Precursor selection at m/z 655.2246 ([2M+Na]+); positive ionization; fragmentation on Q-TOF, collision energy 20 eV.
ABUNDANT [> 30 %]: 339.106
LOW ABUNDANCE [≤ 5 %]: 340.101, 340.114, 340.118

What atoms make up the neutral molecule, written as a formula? C15H16N4O4
RDB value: 10
